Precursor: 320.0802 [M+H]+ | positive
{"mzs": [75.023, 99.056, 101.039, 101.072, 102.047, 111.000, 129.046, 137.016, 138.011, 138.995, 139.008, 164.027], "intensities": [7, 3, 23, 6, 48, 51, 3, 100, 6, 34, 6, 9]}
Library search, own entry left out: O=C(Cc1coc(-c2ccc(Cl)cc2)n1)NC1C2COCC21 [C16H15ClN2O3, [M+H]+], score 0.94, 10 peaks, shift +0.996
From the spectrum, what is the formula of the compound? C15H14ClN3O3
Putative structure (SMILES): c1cc(Cl)ccc1-c1nc(CC(=O)N2CCNC(=O)C2)co1
Which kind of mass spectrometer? Bruker timsTOF Pro 2
CE: 60 eV
CCS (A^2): 174.9
